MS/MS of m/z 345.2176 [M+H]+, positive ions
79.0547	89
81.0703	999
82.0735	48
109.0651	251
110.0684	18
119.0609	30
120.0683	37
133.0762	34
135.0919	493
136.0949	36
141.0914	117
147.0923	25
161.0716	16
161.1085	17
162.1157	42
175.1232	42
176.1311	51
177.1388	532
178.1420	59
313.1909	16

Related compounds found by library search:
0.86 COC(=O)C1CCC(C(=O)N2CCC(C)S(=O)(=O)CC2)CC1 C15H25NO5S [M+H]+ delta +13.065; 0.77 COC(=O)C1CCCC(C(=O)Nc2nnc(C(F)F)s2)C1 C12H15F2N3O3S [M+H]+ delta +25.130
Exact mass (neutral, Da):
344.2100
Which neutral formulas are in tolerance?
C20H28N2O3 (+1.0 ppm), C13H28N8OS (-1.0 ppm), C10H26F2N8O3 (+2.1 ppm), C15H29ClN6O (+3.4 ppm), C13H25FN8O2 (+5.4 ppm); 26 CHNOPSFCl formulas within 10 ppm
Molecular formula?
C20H28N2O3
Exam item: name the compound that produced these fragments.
methyl 4-(2,5-dimethyl-2,3,4,5-tetrahydro-1H-1,5-benzodiazepine-1-carbonyl)cyclohexane-1-carboxylate
In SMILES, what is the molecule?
COC(=O)C1CCC(C(=O)N2c3ccccc3N(C)CCC2C)CC1
Which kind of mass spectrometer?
Bruker timsTOF Pro 2
Which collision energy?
40 eV
Collision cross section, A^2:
180.6
